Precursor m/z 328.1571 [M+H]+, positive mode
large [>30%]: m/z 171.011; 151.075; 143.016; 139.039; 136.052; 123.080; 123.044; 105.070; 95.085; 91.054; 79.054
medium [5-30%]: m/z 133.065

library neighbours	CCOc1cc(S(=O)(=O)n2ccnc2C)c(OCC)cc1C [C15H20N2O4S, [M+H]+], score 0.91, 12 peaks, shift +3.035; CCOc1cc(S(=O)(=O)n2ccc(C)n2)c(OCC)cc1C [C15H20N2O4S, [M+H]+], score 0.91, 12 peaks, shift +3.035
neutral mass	327.1504
formula	C16H25NO4S
groups	sulfonamide, benzene ring
smiles	CCOc1cc(S(=O)(=O)NC2CCCC2)c(OCC)cc1C
name	N-cyclopentyl-2,5-diethoxy-4-methylbenzenesulfonamide
instrument	Orbitrap ID-X
collision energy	NCE 60%
